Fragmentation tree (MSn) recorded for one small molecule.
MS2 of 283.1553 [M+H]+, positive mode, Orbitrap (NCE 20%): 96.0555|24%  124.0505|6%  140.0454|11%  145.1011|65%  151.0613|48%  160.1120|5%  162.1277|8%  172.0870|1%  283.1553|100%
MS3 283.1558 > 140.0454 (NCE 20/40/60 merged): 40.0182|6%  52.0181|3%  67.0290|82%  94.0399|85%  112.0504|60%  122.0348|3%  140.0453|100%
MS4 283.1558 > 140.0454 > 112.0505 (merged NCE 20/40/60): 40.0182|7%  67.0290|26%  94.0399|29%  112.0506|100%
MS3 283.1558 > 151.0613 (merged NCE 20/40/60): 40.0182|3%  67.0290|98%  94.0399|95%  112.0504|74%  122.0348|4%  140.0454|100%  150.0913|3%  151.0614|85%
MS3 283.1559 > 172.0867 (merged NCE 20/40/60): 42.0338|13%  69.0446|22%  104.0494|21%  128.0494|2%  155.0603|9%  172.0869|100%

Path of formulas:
C16H19N4O+ -(C10H12)-> C6H7N4O+
{"formula": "C16H18N4O", "smiles": "Cc1ccccc1C1CCN(C(=O)c2nccnc2N)C1"}
